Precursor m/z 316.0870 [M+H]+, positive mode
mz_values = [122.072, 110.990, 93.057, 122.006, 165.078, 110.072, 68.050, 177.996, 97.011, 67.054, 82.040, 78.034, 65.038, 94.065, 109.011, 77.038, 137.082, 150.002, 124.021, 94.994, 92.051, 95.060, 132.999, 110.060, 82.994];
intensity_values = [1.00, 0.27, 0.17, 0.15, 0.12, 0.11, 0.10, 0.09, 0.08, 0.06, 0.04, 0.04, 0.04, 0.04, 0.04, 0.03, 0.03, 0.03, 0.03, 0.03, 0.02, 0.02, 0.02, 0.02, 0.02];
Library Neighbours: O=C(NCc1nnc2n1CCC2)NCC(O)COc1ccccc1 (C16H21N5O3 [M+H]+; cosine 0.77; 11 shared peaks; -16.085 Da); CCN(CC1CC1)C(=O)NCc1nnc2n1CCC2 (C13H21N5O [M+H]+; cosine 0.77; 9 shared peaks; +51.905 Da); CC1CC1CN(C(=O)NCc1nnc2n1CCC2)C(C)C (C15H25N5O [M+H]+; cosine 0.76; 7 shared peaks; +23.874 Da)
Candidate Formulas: C9H16F2N3O5P (+0.5 ppm), C14H13N5O2S (+2.3 ppm), C9H13F4N5OS (+6.4 ppm), C7H16ClFN7O2P (+6.8 ppm); 60 CHNOPSFCl formulas within 10 ppm
Formula: C14H13N5O2S
Precursor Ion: C14H14N5O2S+
Fragments: 177.996 C8H4NO2S+, 165.078 C7H9N4O+, 122.072 C6H8N3+, 122.006 C6H4NS+, 110.072 C5H8N3+
Rdbe: 11
Smiles: O=C(NCc1nnc2n1CCC2)c1cc(-c2cccs2)on1
Instrument: Bruker timsTOF Pro 2
Collision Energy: 60 eV
Ccs: 178.5
